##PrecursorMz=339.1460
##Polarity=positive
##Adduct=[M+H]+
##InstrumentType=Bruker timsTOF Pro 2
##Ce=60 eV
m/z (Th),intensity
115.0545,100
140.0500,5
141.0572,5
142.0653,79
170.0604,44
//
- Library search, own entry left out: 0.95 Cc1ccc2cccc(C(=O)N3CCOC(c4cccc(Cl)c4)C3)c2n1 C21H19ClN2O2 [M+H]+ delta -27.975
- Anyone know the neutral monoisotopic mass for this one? 338.1379
- From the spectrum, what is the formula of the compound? C18H18N4O3
- Exercise: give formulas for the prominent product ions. 170.0604 C11H8NO+, 142.0653 C10H8N+, 141.0572 C10H7N+, 140.0500 C10H6N+
- Deduced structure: Cc1ccc2cccc(C(=O)N3CCOC(c4nnc(C)o4)C3)c2n1
